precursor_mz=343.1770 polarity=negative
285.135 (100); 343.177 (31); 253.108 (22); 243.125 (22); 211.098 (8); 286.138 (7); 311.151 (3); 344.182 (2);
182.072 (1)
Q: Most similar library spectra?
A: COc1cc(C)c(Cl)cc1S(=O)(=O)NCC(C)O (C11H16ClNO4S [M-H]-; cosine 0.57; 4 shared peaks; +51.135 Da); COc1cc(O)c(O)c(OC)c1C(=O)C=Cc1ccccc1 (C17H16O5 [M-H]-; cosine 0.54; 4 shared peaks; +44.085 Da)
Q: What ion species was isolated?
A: [M-H]-
Q: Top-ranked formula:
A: C18H24N4O3
Q: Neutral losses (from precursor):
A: CH4O (methanol) to 311.151
Q: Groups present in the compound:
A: amide; alcohol; methoxy; pyridine; pyrrolidine; imidazole
Q: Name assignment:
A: 3-hydroxy-1-[(2S,4R)-4-methoxy-2-[4-(pyridin-3-yl)-1H-imidazol-2-yl]pyrrolidin-1-yl]-3-methylbutan-1-one
Q: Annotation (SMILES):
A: COC1CC(c2nc(-c3cccnc3)c[nH]2)N(C(=O)CC(C)(C)O)C1
Q: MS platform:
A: Bruker timsTOF Pro 2
Q: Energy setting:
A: 20 eV
Q: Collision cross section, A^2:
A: 195.5
